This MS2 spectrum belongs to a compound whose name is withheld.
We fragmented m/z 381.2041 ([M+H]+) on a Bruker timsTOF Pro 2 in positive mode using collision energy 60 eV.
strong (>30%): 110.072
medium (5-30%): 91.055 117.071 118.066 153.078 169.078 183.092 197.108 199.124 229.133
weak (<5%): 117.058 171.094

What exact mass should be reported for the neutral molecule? 380.1961. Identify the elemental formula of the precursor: C20H25N6O2+. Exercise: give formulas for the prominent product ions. 229.133 C14H17N2O+; 199.124 C13H15N2+; 197.108 C13H13N2+; 183.092 C12H11N2+; 169.078 C11H9N2+; 153.078 C6H9N4O+; 110.072 C5H8N3+; 91.055 C7H7+. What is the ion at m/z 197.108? C13H13N2+. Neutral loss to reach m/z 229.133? C6H8N4O. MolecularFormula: C20H24N6O2. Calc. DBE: 12. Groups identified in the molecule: amide; benzene ring; pyrazole. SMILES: Cc1nc(CCNC(=O)C2CCOC2c2ccnn2-c2ccccc2C)n[nH]1.
